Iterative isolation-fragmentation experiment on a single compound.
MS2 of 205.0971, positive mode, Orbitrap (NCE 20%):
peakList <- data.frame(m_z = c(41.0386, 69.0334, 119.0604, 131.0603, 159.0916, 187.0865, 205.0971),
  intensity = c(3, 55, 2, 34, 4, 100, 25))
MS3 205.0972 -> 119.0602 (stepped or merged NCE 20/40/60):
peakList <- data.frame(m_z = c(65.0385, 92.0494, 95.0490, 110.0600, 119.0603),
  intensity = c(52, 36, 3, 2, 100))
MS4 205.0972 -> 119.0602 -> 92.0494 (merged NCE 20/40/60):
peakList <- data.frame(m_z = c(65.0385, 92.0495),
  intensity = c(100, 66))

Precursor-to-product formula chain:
C11H13N2O2+ -(C4H6O2)-> C7H7N2+ -(CHN)-> C6H6N+
Adduct	[M+H]+
Formula	C11H12N2O2
Smiles	c1nn(CC(C)C(=O)O)c2ccccc12
Name	3-(1H-indazol-1-yl)-2-methylpropanoic acid
